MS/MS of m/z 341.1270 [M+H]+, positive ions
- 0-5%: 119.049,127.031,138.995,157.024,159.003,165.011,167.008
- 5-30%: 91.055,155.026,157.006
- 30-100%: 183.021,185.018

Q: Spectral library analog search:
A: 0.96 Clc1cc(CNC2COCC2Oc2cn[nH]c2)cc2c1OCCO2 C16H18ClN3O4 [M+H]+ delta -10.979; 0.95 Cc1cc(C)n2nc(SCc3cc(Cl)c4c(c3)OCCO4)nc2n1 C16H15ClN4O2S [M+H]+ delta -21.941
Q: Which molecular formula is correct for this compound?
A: C16H21ClN2O4
Q: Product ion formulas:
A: 183.021 C9H8ClO2+, 165.011 C9H6ClO+, 157.006 C7H6ClO2+, 155.026 C8H8ClO+, 91.055 C7H7+
Q: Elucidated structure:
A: NC(=O)CN(Cc1cc(Cl)c2c(c1)OCCO2)CC1CCCO1
Q: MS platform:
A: Bruker timsTOF Pro 2
Q: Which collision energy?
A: 40 eV
Q: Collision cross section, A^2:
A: 179.5
